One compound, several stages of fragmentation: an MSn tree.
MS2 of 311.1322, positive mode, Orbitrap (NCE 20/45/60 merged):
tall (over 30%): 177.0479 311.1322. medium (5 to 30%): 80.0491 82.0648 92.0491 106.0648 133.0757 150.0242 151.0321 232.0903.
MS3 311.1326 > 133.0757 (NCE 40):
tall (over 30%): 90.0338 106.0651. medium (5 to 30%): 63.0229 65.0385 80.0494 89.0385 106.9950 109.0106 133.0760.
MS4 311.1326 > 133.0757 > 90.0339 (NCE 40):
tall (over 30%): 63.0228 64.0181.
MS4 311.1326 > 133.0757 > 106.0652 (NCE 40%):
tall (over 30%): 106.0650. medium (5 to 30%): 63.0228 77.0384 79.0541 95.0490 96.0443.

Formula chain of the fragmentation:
C17H19N4S+ -(C9H10N2S)-> C8H9N2+ -(C2H5N)-> C6H4N+
C17H19N4S+ -(C9H10N2S)-> C8H9N2+ -(CHN)-> C7H8N+
Question: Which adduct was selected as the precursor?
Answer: [M+H]+
Question: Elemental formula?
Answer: C17H18N4S
Question: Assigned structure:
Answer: c1ccc2c(N3CCN(Cc4ccncc4)CC3)nsc2c1
